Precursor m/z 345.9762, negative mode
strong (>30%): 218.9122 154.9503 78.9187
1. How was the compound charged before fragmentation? [M-H]-
2. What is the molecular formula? C12H14BrNO4S
3. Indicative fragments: 78.9187 = bromide
4. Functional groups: carboxylic acid, sulfonamide, benzene ring, piperidine, aryl bromide
5. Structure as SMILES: O=C(O)C1CCCCN1S(=O)(=O)c1ccc(Br)cc1
6. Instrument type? Bruker timsTOF Pro 2
7. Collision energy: 40 eV
8. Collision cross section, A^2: 167.2
